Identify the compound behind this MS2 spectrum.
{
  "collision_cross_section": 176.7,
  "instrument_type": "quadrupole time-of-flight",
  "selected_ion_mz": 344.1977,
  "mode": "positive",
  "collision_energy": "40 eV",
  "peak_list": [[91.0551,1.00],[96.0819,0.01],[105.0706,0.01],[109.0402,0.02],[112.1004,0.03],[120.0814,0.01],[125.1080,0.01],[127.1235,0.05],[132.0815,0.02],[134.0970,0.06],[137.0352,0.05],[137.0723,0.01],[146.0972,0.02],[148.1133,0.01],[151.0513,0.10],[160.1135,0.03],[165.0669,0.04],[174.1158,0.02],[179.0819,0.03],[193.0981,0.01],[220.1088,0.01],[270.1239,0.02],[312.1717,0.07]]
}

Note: [M+H]+ assumed; M = 344.1977 - 1.0073 = 343.1904 Da.
Filtering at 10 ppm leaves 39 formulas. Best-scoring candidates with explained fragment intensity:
C19H25N3O3 +2.4 ppm, 100%
C14H26ClN7O +4.9 ppm, 100%
C13H26N7O2P +5.4 ppm, 100%
Fragment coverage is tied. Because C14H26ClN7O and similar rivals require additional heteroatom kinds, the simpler C19H25N3O3 is chosen (+2.4 ppm; RDBE 9).
Fragments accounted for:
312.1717 C18H22N3O2+, loss of methanol (CH4O)
151.0513 C7H7N2O2+, loss of C12H19NO
137.0352 C6H5N2O2+, loss of C13H21NO
134.0970 C9H12N+, loss of C10H14N2O3
91.0551 C7H7+, loss of C12H19N3O3; benzyl/tropylium
Verdict: COC(=O)c1cnoc1CN1CCC(C)N(Cc2ccccc2)CC1 (formula C19H25N3O3).
